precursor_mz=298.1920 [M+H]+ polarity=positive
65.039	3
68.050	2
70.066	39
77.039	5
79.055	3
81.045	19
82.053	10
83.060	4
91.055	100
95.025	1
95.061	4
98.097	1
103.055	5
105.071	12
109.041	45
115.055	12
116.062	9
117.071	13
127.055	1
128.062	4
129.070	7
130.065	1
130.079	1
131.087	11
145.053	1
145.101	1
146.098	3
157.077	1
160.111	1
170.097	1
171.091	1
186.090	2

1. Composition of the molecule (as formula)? C18H23N3O
2. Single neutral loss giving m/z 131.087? C8H13N3O
3. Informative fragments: 91.055 = benzyl/tropylium, 77.039 = phenyl, 70.066 = pyrrolinium (proline/pyrrolidine immonium)
4. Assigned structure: c1ccccc1C(CC)C1CCCN1C(=O)c1ccnn1C
5. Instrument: Bruker timsTOF Pro 2
6. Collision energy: 60 eV
7. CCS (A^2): 168.7
